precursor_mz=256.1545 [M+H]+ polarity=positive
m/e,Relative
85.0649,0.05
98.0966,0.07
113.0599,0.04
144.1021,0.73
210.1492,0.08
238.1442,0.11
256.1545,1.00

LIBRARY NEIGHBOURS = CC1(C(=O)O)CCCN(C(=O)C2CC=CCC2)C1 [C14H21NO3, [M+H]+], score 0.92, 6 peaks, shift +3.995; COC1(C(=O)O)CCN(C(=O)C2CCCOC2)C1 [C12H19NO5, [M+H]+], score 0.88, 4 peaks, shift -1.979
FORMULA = C13H21NO4
FRAGMENTS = 238.1442 C13H20NO3+; 210.1492 C12H20NO2+; 144.1021 C7H14NO2+; 113.0599 C6H9O2+; 98.0966 C6H12N+; 85.0649 C5H9O+
NEUTRAL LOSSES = H2O (water) to 238.1442, CH2O2 (formic acid (or H2O + CO)) to 210.1492
RDBE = 4
SMILES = CC1CCCN(C(=O)C2CCCOC2)C1C(=O)O
INSTRUMENT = Orbitrap ID-X
COLLISION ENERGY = NCE 15
